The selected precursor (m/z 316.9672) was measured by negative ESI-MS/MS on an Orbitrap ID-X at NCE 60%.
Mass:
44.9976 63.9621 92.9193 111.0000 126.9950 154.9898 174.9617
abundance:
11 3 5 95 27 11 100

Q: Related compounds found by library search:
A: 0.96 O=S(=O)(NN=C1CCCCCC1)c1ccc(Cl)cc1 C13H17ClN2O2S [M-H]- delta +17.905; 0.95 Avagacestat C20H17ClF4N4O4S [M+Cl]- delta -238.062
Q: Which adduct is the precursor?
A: [M-H]-
Q: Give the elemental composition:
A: C10H8Cl2N4O2S
Q: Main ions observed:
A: 111.0000 C6H4Cl-
Q: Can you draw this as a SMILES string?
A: O=S(=O)(NNc1ccc(Cl)nn1)c1ccc(Cl)cc1
Q: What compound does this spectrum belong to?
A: 4-chloro-N'-(6-chloro-3-pyridazinyl)benzenesulfonohydrazide
